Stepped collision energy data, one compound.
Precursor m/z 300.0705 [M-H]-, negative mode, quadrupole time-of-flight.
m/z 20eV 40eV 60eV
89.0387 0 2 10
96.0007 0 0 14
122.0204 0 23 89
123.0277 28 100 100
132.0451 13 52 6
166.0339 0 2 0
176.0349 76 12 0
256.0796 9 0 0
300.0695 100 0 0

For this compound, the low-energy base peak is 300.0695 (C16H14NO3S-) and the high-energy base peak is 123.0277 (C7H7S-).
Fragments	176.0349 C9H6NO3-, 132.0451 C8H6NO-, 123.0277 C7H7S-, 122.0204 C7H6S-, 89.0387 C7H5-
Formula	C16H15NO3S
Smiles	c1cc(C)c(NC(=O)c2sccc2C2CC2)cc1C(=O)O
